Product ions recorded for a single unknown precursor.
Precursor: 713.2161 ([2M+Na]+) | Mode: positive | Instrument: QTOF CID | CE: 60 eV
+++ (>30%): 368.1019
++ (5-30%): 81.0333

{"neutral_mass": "345.1125", "fragments": "368.1019 C17H16FN3NaO4+; 81.0333 C5H5O+", "formula": "C17H16FN3O4", "smiles": "CN(Cc1ccco1)C(=O)Cn1c(Cc2ccc(F)cc2)noc1=O"}
